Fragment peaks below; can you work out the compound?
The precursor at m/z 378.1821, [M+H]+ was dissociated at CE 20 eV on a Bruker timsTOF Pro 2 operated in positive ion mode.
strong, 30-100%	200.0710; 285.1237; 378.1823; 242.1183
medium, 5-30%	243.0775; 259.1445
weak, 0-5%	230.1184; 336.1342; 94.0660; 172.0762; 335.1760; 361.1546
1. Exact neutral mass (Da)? 377.1739
2. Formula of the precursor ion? C22H24N3O3+
3. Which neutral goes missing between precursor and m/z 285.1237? C6H7N
4. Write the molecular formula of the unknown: C22H23N3O3
5. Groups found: urea, benzene ring, pyridine
6. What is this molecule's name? 1-phenyl-3-{[2-(2-propoxyphenoxy)pyridin-3-yl]methyl}urea
7. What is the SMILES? CCCOc1ccccc1Oc1ncccc1CNC(=O)Nc1ccccc1
